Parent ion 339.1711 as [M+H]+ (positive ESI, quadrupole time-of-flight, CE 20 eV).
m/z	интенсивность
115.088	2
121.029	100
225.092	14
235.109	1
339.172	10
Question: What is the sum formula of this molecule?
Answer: C20H22N2O3
Question: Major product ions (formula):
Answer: 225.092 C15H13O2+, 121.029 C7H5O2+
Question: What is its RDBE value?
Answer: 11
Question: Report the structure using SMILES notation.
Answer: CC(Oc1ccc(C(=O)N2CCC(C(N)=O)C2)cc1)c1ccccc1
